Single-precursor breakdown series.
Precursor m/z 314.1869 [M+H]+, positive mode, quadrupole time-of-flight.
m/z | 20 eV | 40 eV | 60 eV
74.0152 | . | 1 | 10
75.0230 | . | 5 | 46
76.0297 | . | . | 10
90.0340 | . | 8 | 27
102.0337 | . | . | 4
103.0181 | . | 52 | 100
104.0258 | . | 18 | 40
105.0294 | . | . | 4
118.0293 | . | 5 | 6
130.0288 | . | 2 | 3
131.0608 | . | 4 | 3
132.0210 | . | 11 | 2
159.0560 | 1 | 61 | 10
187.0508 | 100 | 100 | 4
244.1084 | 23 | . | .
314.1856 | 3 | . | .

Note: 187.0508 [C10H7N2O2+] is the top peak at low CE, replaced by 103.0181 [C7H3O+] once the energy is high.
Fragments	244.1084 C13H14N3O2+, 187.0508 C10H7N2O2+, 159.0560 C9H7N2O+, 103.0181 C7H3O+, 90.0340 C6H4N+, 75.0230 C6H3+
Formula	C18H23N3O2
Smiles	Cc1noc(-c2ccc(C(=O)N(C3CC3)C(C)C(C)C)cc2)n1
